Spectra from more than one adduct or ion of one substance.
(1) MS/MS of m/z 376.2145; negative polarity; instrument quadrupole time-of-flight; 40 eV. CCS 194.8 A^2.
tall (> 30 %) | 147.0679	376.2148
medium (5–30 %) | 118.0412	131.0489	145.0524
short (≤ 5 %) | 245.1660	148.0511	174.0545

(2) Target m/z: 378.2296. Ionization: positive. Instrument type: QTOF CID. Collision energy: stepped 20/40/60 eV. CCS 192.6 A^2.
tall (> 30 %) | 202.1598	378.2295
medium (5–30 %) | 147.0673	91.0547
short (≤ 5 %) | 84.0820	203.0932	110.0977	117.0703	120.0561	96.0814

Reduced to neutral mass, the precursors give 377.2218 from 376.2145 as [M-H]-, 377.2223 from 378.2296 as [M+H]+.
{"formula": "C22H27N5O", "fragments": "from the [M-H]- precursor, 245.1660 C15H21N2O-, 147.0679 C7H7N4-, 145.0524 C7H5N4-, 118.0412 C6H4N3-", "smiles": "c1(CC2CCN(C(C)C(=O)NCc3nc4cccnc4[nH]3)CC2)ccccc1"}
